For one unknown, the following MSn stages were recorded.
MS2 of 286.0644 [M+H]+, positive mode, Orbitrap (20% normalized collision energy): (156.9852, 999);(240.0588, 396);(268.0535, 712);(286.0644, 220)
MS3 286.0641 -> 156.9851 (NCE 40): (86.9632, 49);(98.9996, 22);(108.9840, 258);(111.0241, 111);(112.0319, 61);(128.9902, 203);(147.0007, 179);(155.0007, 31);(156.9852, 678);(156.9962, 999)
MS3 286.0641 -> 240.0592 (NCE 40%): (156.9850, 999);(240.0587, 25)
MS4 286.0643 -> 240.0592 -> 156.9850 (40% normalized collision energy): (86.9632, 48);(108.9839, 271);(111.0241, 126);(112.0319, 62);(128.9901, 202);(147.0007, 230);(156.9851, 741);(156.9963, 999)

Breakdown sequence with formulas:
C13H14ClFNO3+ -(C6H11NO2)-> C7H3ClFO+
C13H14ClFNO3+ -(CH2O2)-> C12H12ClFNO+ -(C5H9N)-> C7H3ClFO+
Question: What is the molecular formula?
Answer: C13H13ClFNO3
Question: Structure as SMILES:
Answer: O=C(O)C1CCCN(C(=O)c2c(F)cccc2Cl)C1
Question: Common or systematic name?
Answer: 1-(2-chloro-6-fluorobenzoyl)piperidine-3-carboxylic acid
